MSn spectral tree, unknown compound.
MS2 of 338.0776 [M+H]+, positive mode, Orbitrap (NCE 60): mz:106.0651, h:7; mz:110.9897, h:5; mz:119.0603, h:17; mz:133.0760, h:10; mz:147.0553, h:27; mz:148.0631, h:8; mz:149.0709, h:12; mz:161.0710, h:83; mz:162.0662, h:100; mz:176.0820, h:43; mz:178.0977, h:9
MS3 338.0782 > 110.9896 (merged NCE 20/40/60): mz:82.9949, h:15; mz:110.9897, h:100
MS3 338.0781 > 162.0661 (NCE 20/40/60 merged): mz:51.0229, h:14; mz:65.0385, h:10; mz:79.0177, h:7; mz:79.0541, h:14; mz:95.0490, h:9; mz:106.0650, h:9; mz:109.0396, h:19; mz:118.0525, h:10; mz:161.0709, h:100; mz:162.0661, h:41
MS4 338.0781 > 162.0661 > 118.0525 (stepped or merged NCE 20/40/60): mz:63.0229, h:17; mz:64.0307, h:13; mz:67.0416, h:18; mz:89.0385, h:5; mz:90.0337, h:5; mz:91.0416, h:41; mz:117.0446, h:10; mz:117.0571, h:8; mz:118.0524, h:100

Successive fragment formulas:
C12H15F3N3O3S+ -(C4H7F3O2S)-> C8H8N3O+ -(CH2NO)-> C7H6N2+
{"formula": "C12H14F3N3O3S", "smiles": "Cn1nccc1-c1ccc(CNS(=O)(=O)CCC(F)(F)F)o1"}
